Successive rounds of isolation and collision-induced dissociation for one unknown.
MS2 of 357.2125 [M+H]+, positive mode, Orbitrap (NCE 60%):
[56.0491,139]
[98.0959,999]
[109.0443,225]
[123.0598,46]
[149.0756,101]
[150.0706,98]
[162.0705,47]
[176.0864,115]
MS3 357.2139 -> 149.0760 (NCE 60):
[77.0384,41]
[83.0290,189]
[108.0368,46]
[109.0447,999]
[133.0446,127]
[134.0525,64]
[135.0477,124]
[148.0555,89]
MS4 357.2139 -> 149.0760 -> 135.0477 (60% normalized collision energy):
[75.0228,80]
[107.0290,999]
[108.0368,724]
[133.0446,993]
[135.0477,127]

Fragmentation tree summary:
C22H27F2N2+ -(C12H17FN2)-> C10H10F+
Molecular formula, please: C22H26F2N2. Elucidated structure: Fc1ccc(C2CCCN(CCN3CCCC3)c3cc(F)ccc32)cc1.
